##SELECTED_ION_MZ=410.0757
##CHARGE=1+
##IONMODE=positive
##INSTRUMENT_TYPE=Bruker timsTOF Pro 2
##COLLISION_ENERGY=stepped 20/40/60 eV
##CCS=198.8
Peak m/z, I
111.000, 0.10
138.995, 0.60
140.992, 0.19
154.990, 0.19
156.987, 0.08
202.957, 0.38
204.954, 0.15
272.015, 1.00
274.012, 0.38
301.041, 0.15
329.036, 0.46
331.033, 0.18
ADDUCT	[M+H]+
FORMULA	C15H18ClF2N3O4S
GROUPS	amide, sulfonamide, benzene ring, pyrrolidine, aryl chloride
SMILES	N(CC(=O)NCC(F)F)C(=O)c1cc(S(=O)(=O)N2CCCC2)ccc1Cl
